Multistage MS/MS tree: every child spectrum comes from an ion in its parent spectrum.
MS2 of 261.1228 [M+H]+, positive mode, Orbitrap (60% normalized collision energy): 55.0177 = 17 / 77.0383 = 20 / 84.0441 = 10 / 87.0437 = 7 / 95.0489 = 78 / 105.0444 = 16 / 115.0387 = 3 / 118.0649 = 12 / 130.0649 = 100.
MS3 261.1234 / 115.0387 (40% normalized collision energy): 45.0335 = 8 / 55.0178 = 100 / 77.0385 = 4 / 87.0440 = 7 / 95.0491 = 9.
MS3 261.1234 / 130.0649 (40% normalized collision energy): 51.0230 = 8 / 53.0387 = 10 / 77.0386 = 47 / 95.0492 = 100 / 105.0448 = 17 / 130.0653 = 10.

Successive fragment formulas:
C14H17N2O3+, minus C9H10N2 gives C5H7O3+
C14H17N2O3+, minus C5H9NO3 gives C9H8N+
Molecular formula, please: C14H16N2O3. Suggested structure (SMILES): COC(=O)CCC(=O)N1CCC(c2ccccc2)=N1.
